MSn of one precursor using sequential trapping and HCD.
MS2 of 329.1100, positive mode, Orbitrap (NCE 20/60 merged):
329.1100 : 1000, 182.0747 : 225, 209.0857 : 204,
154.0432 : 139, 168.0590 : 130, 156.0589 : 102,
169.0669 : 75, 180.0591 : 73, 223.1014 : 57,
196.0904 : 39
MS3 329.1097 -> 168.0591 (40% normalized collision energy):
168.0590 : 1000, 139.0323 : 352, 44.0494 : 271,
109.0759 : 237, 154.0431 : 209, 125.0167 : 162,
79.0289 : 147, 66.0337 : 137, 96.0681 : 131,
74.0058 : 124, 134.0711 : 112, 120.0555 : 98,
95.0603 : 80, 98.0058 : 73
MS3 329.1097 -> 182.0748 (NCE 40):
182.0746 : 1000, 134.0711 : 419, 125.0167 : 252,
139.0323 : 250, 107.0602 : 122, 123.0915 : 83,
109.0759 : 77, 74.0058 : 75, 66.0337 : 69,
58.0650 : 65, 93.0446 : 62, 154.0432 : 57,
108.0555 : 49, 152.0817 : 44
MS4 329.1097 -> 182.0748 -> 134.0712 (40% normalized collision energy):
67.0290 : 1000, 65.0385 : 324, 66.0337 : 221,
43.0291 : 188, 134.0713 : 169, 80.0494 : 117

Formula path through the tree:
C13H21N4O2S2+ -(C6H11NO2S)-> C7H10N3S+
C13H21N4O2S2+ -(C5H9NO2S)-> C8H12N3S+ -(CH4S)-> C7H8N3+
{"adduct": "[M+H]+", "formula": "C13H20N4O2S2", "smiles": "c1(SC)nc(C)cc(N2CCN(S(=O)(=O)C3CC3)CC2)n1"}
